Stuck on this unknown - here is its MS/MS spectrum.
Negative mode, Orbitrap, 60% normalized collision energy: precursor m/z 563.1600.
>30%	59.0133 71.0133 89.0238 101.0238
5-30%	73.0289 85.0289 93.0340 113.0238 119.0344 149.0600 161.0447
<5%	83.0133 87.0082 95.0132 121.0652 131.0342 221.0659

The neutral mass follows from [M+HCOO]- as 563.1600 - 44.9982 = 518.1618 Da.
5 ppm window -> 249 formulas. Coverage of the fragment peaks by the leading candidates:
C30H22F4N2O2 +0.1 ppm, 100%
C19H22N10O8 -0.8 ppm, 100%
C22H30O14 -3.4 ppm, 100%
Fragment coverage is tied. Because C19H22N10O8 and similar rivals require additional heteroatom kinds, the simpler C22H30O14 is chosen (-3.4 ppm; RDBE 8).
Working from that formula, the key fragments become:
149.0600 C9H9O2-, loss of C14H22O14
119.0344 C4H7O4-, loss of C19H24O12
113.0238 C5H5O3-, loss of C18H26O13; hexuronic-acid or hexose ring fragment
101.0238 C4H5O3-, loss of C19H26O13
93.0340 C6H5O-, loss of C17H26O15
89.0238 C3H5O3-, loss of C20H26O13
73.0289 C3H5O2-, loss of C20H26O14
71.0133 C3H3O2-, loss of C20H28O14
59.0133 C2H3O2-, loss of C21H28O14; acetate or sugar cross-ring ion
Fragments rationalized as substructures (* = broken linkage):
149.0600 *C=C1C(=O)OCC=C1C(*)C=C
119.0344 *OC(CO)C(O)C(*)O
101.0238 *C(O)C(O)C(*)CO
73.0289 *C(O)C(*)CO
Spectrum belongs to 6'-O-beta-D-Glucosylgentiopicroside (C22H30O14); structure given as C1(CO)OC(OCC2OC(OC3OC=C4C(=O)OCC=C4C3C=C)C(O)C(O)C2O)C(O)C(O)C1O.
Biosynthetic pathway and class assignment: Terpenoids; Monoterpenoids; Secoiridoid monoterpenoids
